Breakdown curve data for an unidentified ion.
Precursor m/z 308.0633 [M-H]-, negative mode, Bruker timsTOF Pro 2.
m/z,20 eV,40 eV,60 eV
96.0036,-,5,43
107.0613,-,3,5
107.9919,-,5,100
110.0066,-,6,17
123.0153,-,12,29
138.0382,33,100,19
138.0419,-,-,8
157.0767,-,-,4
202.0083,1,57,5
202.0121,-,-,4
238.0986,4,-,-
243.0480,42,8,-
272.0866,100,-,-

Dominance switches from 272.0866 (C14H14N3OS-) to 107.9919 (C5H2NS-) across the collision energy range.
So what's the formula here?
C14H16ClN3OS
Which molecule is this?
N-[(5-chlorothiophen-2-yl)methyl]-5-cyclopropyl-N-ethyl-1H-pyrazole-3-carboxamide
Deduced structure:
CCN(Cc1ccc(Cl)s1)C(=O)c1cc(C2CC2)[nH]n1
